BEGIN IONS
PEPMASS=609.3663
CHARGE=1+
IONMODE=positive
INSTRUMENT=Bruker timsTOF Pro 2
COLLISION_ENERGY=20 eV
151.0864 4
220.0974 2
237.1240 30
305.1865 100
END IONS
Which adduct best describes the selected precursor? [2M+H]+. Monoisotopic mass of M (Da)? 304.1787. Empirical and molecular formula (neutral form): C17H24N2O3. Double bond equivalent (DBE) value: 7. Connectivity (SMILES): CCC(OC1CCCC1)C(=O)Nc1cc(C(N)=O)ccc1C.
